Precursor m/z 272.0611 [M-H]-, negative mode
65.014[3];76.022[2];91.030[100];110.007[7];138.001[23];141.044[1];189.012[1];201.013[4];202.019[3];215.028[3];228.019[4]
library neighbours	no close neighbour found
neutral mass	273.0684
formula	C12H11N5OS
precursor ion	C12H10N5OS-
rdbe	10
groups	thiophene; pyrimidine
smiles	Cc1csc2[nH]c(C=Cc3cnnn3C)nc(=O)c12
instrument	Bruker timsTOF Pro 2
collision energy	60 eV
ccs	165.9
